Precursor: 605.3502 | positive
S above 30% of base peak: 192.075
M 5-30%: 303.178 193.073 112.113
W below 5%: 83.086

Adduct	[2M+H]+
Formula	C14H21F3N4
Smiles	FC(F)(F)C1CCCn2c(CNC3CCCCC3)nnc21
Instrument	Bruker timsTOF Pro 2
Collision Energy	60 eV
Ccs	238.7
